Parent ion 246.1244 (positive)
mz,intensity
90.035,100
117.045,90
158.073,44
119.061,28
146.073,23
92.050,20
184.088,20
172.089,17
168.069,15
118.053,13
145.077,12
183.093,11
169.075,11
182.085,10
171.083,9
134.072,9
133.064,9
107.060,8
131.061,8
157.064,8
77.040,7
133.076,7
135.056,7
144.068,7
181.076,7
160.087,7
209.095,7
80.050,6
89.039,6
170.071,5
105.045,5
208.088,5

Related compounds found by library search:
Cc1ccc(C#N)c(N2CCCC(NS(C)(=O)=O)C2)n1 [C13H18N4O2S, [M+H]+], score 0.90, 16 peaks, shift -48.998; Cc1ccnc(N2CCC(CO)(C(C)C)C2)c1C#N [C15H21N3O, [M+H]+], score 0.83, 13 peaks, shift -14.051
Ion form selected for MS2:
[M+H]+
Mass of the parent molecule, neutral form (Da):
245.1164
Candidate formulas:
C8H18F3N3S (-0.9 ppm), C10H16FN3O3 (-1.8 ppm), C13H15N3O2 (+2.8 ppm), C12H20ClNO2 (-4.6 ppm), C8H16ClN7 (+6.3 ppm); 10 CHNOPSFCl formulas within 10 ppm
Which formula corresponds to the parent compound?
C13H15N3O2
Which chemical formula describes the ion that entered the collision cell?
C13H16N3O2+
Key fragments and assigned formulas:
158.073 C9H8N3+; 117.045 C7H5N2+; 90.035 C6H4N+
Determine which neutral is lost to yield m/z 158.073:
C4H8O2
Output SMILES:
Cc1ccc(C#N)c(N2CCCC(C(=O)O)C2)n1
Compound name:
1-(3-cyano-6-methylpyridin-2-yl)piperidine-3-carboxylic acid
MS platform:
Bruker timsTOF Pro 2
CE:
60 eV
Collision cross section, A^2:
152.5
